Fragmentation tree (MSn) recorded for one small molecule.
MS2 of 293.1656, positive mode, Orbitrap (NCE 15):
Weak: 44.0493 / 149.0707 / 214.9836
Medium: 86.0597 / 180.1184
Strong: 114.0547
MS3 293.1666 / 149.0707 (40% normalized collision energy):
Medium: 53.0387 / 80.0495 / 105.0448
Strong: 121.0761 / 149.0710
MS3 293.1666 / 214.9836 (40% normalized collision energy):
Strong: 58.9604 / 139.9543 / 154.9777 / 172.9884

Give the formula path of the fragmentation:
C16H22FN2O2+, minus C8H13FO gives C8H9N2O+
1. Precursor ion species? [M+H]+
2. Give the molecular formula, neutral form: C16H21FN2O2
3. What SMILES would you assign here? CC(=O)N(C)CC(=O)N1CCCC1Cc1cccc(F)c1
